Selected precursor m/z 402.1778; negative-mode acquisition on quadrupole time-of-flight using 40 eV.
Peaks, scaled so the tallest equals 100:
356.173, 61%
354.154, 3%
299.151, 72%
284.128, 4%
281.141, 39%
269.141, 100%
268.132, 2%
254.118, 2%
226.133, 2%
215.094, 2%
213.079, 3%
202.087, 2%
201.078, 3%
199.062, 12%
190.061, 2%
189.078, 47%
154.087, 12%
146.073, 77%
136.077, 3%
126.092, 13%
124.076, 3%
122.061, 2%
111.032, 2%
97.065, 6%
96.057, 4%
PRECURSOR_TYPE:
[M+HCOO]-
Fragmentation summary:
299.151 C16H19N4O2-, 269.141 C15H17N4O-, 146.073 C8H8N3-
Mass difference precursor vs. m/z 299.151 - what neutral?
C3H5NO3
Composition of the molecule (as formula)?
C18H23N5O3
Substructure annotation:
amide, pyrrolidine, pyrazole, pyrimidine
Structure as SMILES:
CNC(=O)C12CCOCC1CN(C(=O)c1cnc3cc(C)nn3c1C)C2
